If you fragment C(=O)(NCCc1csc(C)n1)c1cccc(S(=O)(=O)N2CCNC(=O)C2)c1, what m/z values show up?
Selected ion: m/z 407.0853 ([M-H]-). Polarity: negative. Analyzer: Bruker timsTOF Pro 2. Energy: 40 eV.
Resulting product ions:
120.046(1000), 309.038(764), 112.023(444), 141.002(194), 184.009(177), 124.024(108), 163.018(29), 261.073(28), 311.032(25)
Collision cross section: 186.8
